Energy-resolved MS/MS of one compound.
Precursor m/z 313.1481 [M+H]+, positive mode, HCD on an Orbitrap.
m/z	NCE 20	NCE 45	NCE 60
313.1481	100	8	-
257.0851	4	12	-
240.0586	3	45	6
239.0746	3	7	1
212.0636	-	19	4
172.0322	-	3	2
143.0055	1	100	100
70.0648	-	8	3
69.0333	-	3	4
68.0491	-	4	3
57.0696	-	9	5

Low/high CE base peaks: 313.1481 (C16H23ClFN2O+) / 143.0055 (C7H5ClF+).
formula	C16H22ClFN2O
smiles	CC(C)(C)NC(=O)C1CCN(Cc2c(F)cccc2Cl)C1
name	N-tert-butyl-1-[(2-chloro-6-fluorophenyl)methyl]pyrrolidine-3-carboxamide
